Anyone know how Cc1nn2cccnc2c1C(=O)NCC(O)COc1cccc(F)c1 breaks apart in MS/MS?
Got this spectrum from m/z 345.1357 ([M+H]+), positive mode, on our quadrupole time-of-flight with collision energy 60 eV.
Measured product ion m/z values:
**Tall** 105.045 / 132.056 [C7H6N3+] / 160.051
**Medium** 78.034 / 79.029 / 117.032 [C8H5O+]
**Short** 106.040
